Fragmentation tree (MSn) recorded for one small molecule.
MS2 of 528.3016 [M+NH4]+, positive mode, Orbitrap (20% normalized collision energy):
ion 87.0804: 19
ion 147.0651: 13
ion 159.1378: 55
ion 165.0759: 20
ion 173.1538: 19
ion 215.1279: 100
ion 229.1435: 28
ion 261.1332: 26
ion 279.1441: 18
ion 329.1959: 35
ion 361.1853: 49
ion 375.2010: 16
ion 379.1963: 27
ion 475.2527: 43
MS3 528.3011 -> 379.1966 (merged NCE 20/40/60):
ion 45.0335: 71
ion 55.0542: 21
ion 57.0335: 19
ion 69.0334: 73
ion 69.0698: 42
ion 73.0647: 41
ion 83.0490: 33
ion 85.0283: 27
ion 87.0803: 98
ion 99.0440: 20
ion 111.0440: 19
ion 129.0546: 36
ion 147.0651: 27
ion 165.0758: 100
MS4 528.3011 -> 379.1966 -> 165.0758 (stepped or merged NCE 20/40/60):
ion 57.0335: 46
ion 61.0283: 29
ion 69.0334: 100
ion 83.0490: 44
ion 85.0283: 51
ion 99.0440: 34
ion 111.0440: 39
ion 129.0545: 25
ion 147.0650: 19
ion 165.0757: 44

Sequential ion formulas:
C23H46NO12+ -(C6H15NO3)-> C17H31O9+ -(C11H18O4)-> C6H13O5+
1. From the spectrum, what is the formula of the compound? C23H42O12
2. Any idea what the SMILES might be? CCC(C)C(O)C(=O)OC(C(=O)OC(C(=O)OCC(O)C(O)C(O)C(O)CO)C(C)CC)C(C)C
